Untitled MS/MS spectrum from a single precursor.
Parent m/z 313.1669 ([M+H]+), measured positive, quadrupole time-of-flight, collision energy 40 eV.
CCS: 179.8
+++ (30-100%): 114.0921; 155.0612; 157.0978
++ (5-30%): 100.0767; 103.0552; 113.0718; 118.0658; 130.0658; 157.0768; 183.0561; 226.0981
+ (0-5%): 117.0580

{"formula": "C17H20N4O2", "smiles": "Cc1ccc(-c2nc(C#N)c(NCCN3CCOCC3)o2)cc1"}
